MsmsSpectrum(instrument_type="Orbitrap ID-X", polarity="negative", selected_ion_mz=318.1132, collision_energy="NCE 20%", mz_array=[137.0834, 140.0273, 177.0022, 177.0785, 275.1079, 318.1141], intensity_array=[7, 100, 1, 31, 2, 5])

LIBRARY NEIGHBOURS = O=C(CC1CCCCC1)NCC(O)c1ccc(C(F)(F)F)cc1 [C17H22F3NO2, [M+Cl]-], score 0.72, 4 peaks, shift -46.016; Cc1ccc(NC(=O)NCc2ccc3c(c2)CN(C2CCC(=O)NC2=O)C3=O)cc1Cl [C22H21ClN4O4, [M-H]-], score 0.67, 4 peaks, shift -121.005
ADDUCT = [M-H]-
CANDIDATE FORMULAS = C15H18ClN5O (+1.5 ppm), C15H26ClNS2 (+3.0 ppm), C13H17N7OS (-3.3 ppm); 24 CHNOPSFCl formulas within 5 ppm
FORMULA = C15H18ClN5O
FRAGMENTS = 177.0785 C8H9N4O-; 140.0273 C7H7ClN-; 137.0834 C6H9N4-
SMILES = Cc1ccc(NC(=O)NCc2ccnc(N(C)C)n2)cc1Cl
